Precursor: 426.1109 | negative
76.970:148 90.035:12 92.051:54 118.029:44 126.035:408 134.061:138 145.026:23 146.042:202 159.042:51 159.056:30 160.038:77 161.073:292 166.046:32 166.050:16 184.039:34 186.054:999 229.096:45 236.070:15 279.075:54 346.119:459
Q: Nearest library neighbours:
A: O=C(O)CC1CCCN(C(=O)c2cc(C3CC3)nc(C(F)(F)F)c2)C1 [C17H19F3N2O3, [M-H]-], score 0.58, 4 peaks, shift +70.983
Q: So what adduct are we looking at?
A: [M-H]-
Q: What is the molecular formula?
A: C19H20F3N3O3S
Q: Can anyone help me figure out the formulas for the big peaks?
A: 186.054 C9H7F3N-, 161.073 C9H9N2O-, 126.035 C9H4N-
Q: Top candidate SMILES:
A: C1CN(C(=O)c2cccc(NS(C)(=O)=O)c2)CCN1c1cccc(C(F)(F)F)c1
Q: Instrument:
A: Bruker timsTOF Pro 2
Q: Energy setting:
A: 60 eV
Q: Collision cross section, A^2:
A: 200.2
